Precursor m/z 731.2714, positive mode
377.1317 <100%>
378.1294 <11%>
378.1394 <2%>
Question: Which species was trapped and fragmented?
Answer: [2M+Na]+
Question: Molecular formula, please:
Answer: C17H23FN2O3S
Question: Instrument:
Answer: Bruker timsTOF Pro 2
Question: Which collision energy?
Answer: 20 eV
Question: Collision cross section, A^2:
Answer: 255.5
